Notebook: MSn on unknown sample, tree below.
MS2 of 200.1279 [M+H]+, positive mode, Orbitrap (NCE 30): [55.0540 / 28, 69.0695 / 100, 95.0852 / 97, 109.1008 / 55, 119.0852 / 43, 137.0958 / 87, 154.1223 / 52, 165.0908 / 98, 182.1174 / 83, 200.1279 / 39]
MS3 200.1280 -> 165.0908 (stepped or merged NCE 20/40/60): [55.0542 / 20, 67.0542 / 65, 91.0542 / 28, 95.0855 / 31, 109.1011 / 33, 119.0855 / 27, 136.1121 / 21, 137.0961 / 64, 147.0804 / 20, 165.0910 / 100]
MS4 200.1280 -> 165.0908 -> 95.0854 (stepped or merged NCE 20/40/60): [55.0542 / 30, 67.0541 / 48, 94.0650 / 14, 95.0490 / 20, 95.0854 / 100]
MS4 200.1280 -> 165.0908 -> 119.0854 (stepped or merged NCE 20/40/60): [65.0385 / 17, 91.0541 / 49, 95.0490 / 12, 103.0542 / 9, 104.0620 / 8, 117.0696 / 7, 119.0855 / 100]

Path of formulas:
C10H18NO3+ -(H5NO)-> C10H13O2+ -(C3H2O2)-> C7H11+
C10H18NO3+ -(H5NO)-> C10H13O2+ -(CH2O2)-> C9H11+
formula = C10H17NO3
smiles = C1C(CC(C)C)NC(=O)CC1C(=O)O
